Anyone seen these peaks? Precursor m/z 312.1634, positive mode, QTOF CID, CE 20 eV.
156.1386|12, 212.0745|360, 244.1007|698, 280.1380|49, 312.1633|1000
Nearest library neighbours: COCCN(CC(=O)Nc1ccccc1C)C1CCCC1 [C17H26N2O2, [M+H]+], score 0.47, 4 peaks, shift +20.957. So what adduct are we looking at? [M+H]+. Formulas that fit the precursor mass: C16H25NO3S (+2.0 ppm), C12H24F2N3O2P (-4.2 ppm), C13H23F2NO5 (+5.4 ppm), C13H29NO3S2 (-8.9 ppm); 24 CHNOPSFCl formulas within 10 ppm. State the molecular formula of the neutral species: C16H25NO3S. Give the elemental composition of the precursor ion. C16H26NO3S+. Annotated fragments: 280.1380 C15H22NO2S+; 244.1007 C11H18NO3S+; 212.0745 C10H14NO2S+. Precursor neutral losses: CH4O (methanol) to 280.1380. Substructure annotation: sulfone; methoxy; tertiary amine; benzene ring. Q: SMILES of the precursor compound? COCCN(CCS(=O)(=O)c1ccccc1)C1CCCC1. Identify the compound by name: N-[2-(benzenesulfonyl)ethyl]-N-(2-methoxyethyl)cyclopentanamine.
